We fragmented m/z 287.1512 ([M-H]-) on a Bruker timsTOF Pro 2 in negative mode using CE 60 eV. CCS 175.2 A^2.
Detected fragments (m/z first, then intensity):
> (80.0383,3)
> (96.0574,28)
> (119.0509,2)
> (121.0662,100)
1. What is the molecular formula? C15H20N4O2
2. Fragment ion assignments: 121.0662 C8H9O-; 96.0574 C4H6N3-
3. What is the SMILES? Cc1ccc(OCCNC(=O)NCc2cc[nH]n2)c(C)c1
